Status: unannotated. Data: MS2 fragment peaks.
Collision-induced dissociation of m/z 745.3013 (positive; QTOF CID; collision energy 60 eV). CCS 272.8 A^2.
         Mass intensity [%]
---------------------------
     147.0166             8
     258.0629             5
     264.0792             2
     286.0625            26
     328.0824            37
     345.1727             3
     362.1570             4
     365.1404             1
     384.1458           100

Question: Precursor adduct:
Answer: [2M+Na]+
Question: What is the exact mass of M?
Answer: 361.1557
Question: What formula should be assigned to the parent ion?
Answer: C38H48Cl2N6NaO4+
Question: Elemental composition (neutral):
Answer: C19H24ClN3O2
Question: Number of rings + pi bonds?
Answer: 9
Question: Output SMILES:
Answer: n1oc(CCC(=O)N2CCCCc3c(Cl)cccc32)nc1C(C)(C)C
